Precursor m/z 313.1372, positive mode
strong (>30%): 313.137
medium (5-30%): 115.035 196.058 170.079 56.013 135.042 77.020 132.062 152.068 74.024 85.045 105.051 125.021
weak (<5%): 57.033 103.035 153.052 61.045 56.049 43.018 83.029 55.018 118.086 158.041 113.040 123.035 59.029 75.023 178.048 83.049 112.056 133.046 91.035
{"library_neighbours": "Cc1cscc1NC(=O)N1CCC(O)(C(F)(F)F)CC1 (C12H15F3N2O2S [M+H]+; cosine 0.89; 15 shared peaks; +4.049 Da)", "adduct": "[M+H]+", "formula": "C12H19F3N2O4", "fragments": "196.058 C7H9F3NO2+; 170.079 C6H11F3NO+; 115.035 C6H5F2+", "smiles": "C1CN(C(=O)NCC2COCCO2)CCC1(O)C(F)(F)F", "instrument": "Orbitrap ID-X, MSn scans merged into one pseudo-MS2", "collision_energy": "NCE 15/20/40/45/60 merged"}
